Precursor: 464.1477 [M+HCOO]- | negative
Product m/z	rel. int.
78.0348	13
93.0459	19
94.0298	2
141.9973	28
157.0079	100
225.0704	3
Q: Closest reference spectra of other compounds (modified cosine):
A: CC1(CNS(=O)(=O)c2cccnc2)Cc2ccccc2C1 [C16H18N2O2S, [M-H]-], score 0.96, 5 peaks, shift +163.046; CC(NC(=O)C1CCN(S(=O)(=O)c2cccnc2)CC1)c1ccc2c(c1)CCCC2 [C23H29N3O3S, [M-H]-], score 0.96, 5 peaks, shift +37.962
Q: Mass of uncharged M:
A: 419.1490
Q: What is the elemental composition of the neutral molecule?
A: C18H24F3N3O3S
Q: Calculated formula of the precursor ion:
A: C19H25F3N3O5S-
Q: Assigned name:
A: 1-(pyridine-3-sulfonyl)-N-[4-(trifluoromethyl)cyclohexyl]piperidine-4-carboxamide
Q: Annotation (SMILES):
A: O=C(NC1CCC(C(F)(F)F)CC1)C1CCN(S(=O)(=O)c2cccnc2)CC1
Q: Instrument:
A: Bruker timsTOF Pro 2
Q: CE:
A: 60 eV
Q: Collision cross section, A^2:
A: 202.2
